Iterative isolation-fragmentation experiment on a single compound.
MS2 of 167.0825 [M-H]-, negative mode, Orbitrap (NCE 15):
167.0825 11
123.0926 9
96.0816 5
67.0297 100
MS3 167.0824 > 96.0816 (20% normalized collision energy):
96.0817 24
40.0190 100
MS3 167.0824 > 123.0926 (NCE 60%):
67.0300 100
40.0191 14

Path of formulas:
C8H11N2O2- -(CO2)-> C7H11N2-
1. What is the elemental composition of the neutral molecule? C8H12N2O2
2. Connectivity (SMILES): OC(=O)c1ccnn1C(C)CC
